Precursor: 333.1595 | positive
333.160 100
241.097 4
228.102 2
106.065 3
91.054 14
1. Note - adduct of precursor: [M+H]+
2. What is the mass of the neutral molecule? 332.1525
3. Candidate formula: C21H20N2O2
4. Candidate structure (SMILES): CC(=NCc1ccccc1)c1c(O)c2cccc3c2n(c1=O)CCC3
5. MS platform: Orbitrap ID-X
6. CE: 20% (normalized)
